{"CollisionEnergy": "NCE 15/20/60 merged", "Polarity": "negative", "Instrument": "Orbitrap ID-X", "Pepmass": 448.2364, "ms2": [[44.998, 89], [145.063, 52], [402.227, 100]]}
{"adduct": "[M+HCOO]-", "formula": "C24H29N5O", "smiles": "Cc1nc2cc(NC(=O)CCc3c[nH]c4ccccc34)ccc2n1CCCN(C)C"}
